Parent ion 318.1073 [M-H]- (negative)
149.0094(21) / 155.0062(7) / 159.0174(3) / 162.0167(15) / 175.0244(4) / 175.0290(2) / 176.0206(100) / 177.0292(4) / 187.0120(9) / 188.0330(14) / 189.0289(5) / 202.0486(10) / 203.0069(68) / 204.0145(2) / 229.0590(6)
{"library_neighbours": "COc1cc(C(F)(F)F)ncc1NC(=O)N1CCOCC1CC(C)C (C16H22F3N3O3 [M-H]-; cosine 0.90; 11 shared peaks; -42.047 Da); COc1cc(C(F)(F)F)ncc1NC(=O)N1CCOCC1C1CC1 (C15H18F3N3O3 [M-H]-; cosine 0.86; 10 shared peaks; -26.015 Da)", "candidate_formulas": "C13H16F3N3O3 (+0.6 ppm), C8H19F2N5O4S (+6.3 ppm), C11H13F4N7 (-7.1 ppm); 49 CHNOPSFCl formulas within 10 ppm", "formula": "C13H16F3N3O3", "groups": "methoxy; urea; pyridine; morpholine; trifluoromethyl", "smiles": "COc1cc(C(F)(F)F)ncc1NC(=O)N1CCOCC1C", "name": "N-[4-methoxy-6-(trifluoromethyl)pyridin-3-yl]-3-methylmorpholine-4-carboxamide", "instrument": "Bruker timsTOF Pro 2", "collision_energy": "60 eV", "ccs": "169.5"}
